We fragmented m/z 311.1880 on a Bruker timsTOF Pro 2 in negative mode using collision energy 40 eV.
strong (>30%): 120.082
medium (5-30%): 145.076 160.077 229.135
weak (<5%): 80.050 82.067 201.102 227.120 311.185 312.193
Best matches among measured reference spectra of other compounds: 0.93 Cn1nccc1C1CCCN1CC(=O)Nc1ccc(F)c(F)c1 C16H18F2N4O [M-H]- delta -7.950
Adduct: [M-H]-
Neutral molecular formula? C18H24N4O
Inferred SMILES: Cc1cc(C)cc(NC(=O)CN2CCCC2c2ccnn2C)c1
